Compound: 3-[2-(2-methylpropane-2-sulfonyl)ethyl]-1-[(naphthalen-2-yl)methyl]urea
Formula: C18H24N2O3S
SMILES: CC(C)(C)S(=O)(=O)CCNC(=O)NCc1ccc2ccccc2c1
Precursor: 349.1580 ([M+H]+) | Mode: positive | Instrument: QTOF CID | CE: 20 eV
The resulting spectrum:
349.158: 2, 168.087: 5, 166.090: 100, 141.070: 52, 112.023: 3, 110.027: 67, 92.017: 3
